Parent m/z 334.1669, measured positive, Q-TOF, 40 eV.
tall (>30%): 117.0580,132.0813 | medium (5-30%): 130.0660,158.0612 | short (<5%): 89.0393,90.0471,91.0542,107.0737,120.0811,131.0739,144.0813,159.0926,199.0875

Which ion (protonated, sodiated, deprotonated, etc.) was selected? [M+H]+
Proposed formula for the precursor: C19H20N5O+
Assign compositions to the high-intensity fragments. 158.0612 C10H8NO+, 132.0813 C9H10N+, 131.0739 C9H9N+, 130.0660 C9H8N+, 117.0580 C8H7N+
Proposed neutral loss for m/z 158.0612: C9H12N4
Give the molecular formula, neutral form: C19H19N5O
What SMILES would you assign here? Cc1cccc(-n2cc(C(=O)NCC3(c4ccccn4)CC3)nn2)c1
